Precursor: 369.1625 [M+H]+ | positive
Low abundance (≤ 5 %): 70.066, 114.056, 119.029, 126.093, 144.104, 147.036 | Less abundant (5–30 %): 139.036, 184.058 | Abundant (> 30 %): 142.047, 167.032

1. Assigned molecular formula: C18H22F2N2O4
2. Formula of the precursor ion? C18H23F2N2O4+
3. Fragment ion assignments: 184.058 C9H8F2NO+, 167.032 C9H5F2O+, 142.047 C7H6F2N+, 139.036 C8H5F2+, 114.056 C5H8NO2+
4. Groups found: carboxylic acid, amide, benzene ring, aryl fluoride
5. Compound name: 3-[N-cyclopropyl-3-(2,6-difluorophenyl)-3-acetamidopropanamido]-2-methylpropanoic acid
6. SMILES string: CC(=O)NC(CC(=O)N(CC(C)C(=O)O)C1CC1)c1c(F)cccc1F
7. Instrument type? Bruker timsTOF Pro 2
8. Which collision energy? 40 eV
9. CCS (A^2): 181.7
